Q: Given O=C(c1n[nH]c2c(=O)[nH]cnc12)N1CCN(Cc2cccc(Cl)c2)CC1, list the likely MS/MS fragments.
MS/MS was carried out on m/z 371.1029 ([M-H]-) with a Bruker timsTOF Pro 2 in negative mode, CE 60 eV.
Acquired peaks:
65.998; 10.1
90.009; 19.2
92.025; 13.0
105.009; 17.7
105.032; 12.1
106.017; 15.4
106.028; 69.4
107.012; 20.6
118.040; 10.6
119.024; 13.1
133.004; 25.1
134.023; 29.3
135.031; 23.2 (C5H3N4O-)
147.032; 14.7 (C6H3N4O-)
148.039; 100.0
161.011; 24.7 (C6HN4O2-)
161.047; 28.9
176.058; 16.8 (C7H6N5O-)
202.074; 13.0 (C9H8N5O-)
245.078; 10.5 (C10H9N6O2-)
